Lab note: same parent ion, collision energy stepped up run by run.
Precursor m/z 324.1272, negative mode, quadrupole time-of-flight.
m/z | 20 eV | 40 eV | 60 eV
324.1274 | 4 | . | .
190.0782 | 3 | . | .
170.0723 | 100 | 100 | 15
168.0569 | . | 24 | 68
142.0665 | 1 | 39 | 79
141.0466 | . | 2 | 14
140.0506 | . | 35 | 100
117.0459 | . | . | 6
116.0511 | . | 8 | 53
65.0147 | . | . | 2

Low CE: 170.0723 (C10H8N3-) most intense. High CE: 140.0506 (C10H6N-) most intense.
1. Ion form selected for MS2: [M-H]-
2. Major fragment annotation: 170.0723 C10H8N3-, 168.0569 C10H6N3-, 142.0665 C10H8N-, 140.0506 C10H6N-
3. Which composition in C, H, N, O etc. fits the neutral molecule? C17H16FN5O
4. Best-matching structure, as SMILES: O=C(NCc1cccnc1)Nc1ccnn1Cc1ccccc1F
